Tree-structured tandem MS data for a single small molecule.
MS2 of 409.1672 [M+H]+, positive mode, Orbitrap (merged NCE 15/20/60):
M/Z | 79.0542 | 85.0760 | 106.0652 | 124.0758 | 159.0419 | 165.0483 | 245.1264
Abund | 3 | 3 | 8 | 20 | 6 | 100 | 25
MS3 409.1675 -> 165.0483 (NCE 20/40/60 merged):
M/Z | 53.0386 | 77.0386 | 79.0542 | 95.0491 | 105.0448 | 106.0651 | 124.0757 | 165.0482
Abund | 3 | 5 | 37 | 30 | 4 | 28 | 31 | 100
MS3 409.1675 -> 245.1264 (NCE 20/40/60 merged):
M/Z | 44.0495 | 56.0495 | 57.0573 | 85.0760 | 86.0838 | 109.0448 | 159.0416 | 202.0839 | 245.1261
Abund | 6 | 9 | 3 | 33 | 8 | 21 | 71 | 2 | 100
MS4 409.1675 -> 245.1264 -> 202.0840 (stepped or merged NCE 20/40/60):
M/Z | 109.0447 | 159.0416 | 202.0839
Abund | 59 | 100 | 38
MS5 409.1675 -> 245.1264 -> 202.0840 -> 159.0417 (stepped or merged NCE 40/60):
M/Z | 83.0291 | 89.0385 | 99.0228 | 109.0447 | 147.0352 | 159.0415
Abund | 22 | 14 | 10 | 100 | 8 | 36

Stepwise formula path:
C20H24F3N4S+ -(C12H15F3N2)-> C8H9N2S+
C20H24F3N4S+ -(C8H8N2S)-> C12H16F3N2+ -(C2H5N)-> C10H11F3N+ -(C2H5N)-> C8H6F3+
Formula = C20H23F3N4S
Smiles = Cc1cc(C)nc(NC(=S)N2CCN(Cc3ccc(C(F)(F)F)cc3)CC2)c1
